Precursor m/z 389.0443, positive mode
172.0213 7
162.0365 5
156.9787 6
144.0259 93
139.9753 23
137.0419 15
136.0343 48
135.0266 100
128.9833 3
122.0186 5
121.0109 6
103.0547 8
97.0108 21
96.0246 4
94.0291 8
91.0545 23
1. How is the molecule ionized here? [M+H]+
2. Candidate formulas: C12H15F3N2O5S2 (-1.1 ppm), C15H14F2N2O4S2 (+1.9 ppm), C9H15F2N6O3PS2 (+4.5 ppm); 236 CHNOPSFCl formulas within 10 ppm
3. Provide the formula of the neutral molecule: C15H14F2N2O4S2
4. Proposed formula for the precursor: C15H15F2N2O4S2+
5. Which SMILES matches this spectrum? CC1CC(NC(=O)c2ccc(OC(F)F)cn2)c2ccsc2S1(=O)=O
6. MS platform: Bruker timsTOF Pro 2
7. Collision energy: 60 eV
8. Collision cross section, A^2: 184.4
